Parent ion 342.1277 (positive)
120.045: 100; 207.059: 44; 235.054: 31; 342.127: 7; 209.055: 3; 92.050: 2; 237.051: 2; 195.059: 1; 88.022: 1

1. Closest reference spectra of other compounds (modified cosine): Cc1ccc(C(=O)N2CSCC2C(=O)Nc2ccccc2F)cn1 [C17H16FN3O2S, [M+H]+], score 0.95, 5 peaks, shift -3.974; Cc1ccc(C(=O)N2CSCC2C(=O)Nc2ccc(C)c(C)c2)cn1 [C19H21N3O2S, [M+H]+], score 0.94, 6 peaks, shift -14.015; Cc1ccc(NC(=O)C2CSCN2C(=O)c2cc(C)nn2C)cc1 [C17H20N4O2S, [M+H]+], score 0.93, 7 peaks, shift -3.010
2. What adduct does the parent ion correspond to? [M+H]+
3. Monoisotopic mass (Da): 341.1198
4. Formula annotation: C18H19N3O2S
5. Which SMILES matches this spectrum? Cc1cccc(NC(=O)C2CSCN2C(=O)c2ccc(C)nc2)c1
6. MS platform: Bruker timsTOF Pro 2
7. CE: 20 eV
8. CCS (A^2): 180.9
